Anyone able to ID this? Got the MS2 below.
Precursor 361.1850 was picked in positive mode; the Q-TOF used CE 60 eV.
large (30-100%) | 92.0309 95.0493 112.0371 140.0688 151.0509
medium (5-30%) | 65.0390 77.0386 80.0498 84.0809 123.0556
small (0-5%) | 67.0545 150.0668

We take [M+H]+, so the intact neutral weighs 361.1850 - 1.0073 = 360.1777 Da.
Tolerance 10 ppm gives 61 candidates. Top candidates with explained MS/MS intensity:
C9H23F3N10S -0.8 ppm, 95%
C16H23F3N4O2 +1.1 ppm, 100%
C14H20N10O2 +1.8 ppm, 89%
C14H28N6OS2 +3.1 ppm, 100%
Spectrum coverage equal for C16H23F3N4O2 and C14H28N6OS2. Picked C16H23F3N4O2, +1.1 ppm, RDBE 6.
Fragment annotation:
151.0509 C7H7N2O2+, loss of C9H17F3N2
140.0688 C5H9F3N+, loss of C11H15N3O2
123.0556 C6H7N2O+, loss of C10H17F3N2O
112.0371 C3H5F3N+, loss of C13H19N3O2
95.0493 C6H7O+, loss of C10H17F3N4O
92.0309 C3H4F2N+, loss of C13H20FN3O2
84.0809 C5H10N+, loss of C11H14F3N3O2
Fragment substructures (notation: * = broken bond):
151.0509 *C(=O)c1c(C)c(C)n[nH]c1=O
140.0688 *CN(CC)CC(F)(F)F
123.0556 *c1c(C)c(C)n[nH]c1=O
84.0809 *CC1CCN(*)C1
These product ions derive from CCN(CC1CCN(C(=O)c2c(C)c(C)n[nH]c2=O)C1)CC(F)(F)F, molecular formula C16H23F3N4O2.
